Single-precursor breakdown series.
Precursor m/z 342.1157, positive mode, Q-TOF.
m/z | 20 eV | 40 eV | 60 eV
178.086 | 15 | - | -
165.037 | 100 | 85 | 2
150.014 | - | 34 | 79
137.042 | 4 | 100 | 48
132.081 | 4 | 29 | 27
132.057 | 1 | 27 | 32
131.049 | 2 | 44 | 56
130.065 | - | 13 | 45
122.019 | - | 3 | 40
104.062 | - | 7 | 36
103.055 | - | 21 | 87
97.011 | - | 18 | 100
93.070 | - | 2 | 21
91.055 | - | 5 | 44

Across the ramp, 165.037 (C9H9OS+) is the base peak at the low end and 97.011 (C5H5S+) at the high end.
1. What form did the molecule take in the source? [M+H]+
2. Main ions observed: 178.086 C10H12NO2+; 165.037 C9H9OS+; 150.014 C8H6OS+; 137.042 C8H9S+; 132.081 C9H10N+; 132.057 C9H8O+; 131.049 C9H7O+; 130.065 C9H8N+
3. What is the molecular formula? C19H19NO3S
4. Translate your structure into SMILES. C(=O)(O)C1Cc2ccccc2CN1C(=O)C1CC1c1sccc1C
